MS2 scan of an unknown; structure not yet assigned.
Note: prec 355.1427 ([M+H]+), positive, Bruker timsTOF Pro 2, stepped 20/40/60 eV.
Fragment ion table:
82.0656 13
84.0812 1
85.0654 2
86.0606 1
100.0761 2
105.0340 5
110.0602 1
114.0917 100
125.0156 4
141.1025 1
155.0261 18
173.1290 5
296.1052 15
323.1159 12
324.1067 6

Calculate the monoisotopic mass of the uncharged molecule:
354.1346
Precursor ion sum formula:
C17H24ClN2O4+
Fragment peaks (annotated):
323.1159 C16H20ClN2O3+, 296.1052 C15H19ClNO3+, 155.0261 C8H8ClO+, 114.0917 C6H12NO+, 82.0656 C5H8N+
Deduce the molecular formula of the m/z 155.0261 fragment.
C8H8ClO+
Losses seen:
CH4O (methanol) to 323.1159
Class-specific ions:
125.0156 = chlorobenzyl
Best-fit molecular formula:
C17H23ClN2O4
How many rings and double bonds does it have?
7
Can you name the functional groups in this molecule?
amide; methoxy; benzene ring; pyrrolidine; aryl chloride
Elucidated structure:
CNC(=O)C1(COC)CCCN1C(=O)Cc1cccc(OC)c1Cl
Identify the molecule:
1-[2-(2-chloro-3-methoxyphenyl)acetyl]-2-(methoxymethyl)-N-methylpyrrolidine-2-carboxamide
